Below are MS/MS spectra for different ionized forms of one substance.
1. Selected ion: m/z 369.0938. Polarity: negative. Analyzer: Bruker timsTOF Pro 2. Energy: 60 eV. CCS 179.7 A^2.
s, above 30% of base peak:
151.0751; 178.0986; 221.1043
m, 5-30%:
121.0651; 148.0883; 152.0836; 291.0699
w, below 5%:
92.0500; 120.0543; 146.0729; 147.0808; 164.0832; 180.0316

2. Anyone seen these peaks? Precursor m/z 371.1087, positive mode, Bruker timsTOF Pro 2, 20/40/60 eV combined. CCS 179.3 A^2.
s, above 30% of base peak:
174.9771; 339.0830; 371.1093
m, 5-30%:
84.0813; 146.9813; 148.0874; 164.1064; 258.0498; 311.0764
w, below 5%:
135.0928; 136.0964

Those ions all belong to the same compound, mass 370.1011 from 369.0938 as [M-H]-, 370.1014 from 371.1087 as [M+H]+.
Q: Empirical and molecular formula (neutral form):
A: C16H17ClF2N4O2
Q: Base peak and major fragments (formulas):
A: from the [M-H]- precursor, 291.0699 C13H9F2N4O2-, 221.1043 C10H13N4O2-, 178.0986 C9H12N3O-, 164.0832 C8H10N3O-, 148.0883 C8H10N3-
Q: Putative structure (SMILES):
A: COCc1n[nH]c(C2CCCCN2C(=O)c2cc(F)c(F)cc2Cl)n1
